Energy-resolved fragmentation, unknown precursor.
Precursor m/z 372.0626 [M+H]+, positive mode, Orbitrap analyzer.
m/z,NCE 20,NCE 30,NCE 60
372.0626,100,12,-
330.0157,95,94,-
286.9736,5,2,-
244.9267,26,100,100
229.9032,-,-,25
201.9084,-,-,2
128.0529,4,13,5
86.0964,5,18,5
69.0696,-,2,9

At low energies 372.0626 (C16H23BrNO2S+) dominates the spectrum; 244.9267 (C8H6BrO2S+) does so at high energies.
{"fragments": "330.0157 C13H17BrNO2S+, 244.9267 C8H6BrO2S+, 128.0529 C6H10NS+, 86.0964 C5H12N+", "formula": "C16H22BrNO2S", "smiles": "COc1cc(C(=S)N2CCCCC2)cc(Br)c1OC(C)C"}
